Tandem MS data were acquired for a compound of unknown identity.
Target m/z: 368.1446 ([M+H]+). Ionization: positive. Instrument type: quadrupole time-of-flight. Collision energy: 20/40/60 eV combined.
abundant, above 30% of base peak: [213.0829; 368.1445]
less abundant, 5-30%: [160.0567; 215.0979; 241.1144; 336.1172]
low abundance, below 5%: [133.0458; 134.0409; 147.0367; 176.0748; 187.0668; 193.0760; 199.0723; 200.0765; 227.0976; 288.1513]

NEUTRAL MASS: 367.1366
NEUTRAL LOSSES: CH4O (methanol) to 336.1172
FORMULA: C17H22FN3O3S
GROUPS: methoxy; aniline nitrogen; sulfonamide; benzene ring; pyridine; piperidine; aryl fluoride
SMILES: CS(=O)(=O)NC1CCN(c2cc(COC)nc3ccc(F)cc23)CC1
